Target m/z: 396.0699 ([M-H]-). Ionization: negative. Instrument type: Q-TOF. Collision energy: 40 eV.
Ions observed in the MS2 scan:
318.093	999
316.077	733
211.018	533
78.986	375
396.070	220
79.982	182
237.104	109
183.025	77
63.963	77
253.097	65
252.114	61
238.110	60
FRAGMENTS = 318.093 C15H16N3O3S-; 316.077 C15H14N3O3S-; 211.018 C8H7N2O3S-
FORMULA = C16H19N3O5S2
RDBE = 9
GROUPS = amide, aniline nitrogen, sulfonamide, benzene ring
SMILES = Cc1ccc(C(=O)Nc2ccc(C)c(S(N)(=O)=O)c2)cc1NS(C)(=O)=O
